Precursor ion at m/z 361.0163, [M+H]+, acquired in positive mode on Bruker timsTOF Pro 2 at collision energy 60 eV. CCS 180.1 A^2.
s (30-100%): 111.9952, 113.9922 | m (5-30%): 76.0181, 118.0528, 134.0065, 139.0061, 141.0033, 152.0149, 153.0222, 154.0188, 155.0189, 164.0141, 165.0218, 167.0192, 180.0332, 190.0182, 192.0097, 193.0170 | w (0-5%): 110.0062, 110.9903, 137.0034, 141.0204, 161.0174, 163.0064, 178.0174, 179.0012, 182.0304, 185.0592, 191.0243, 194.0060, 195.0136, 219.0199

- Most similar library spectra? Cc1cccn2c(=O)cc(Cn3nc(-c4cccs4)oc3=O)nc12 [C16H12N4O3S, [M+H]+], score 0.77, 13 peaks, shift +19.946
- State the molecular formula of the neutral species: C15H9ClN4O3S
- Exercise: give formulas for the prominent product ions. 193.0170 C9H6ClN2O+, 179.0012 C8H4ClN2O+, 165.0218 C8H6ClN2+, 163.0064 C8H4ClN2+, 153.0222 C7H6ClN2+, 118.0528 C7H6N2+
- Top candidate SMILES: c1ccsc1-c1nn(Cc2cc(=O)n3cc(Cl)ccc3n2)c(=O)o1
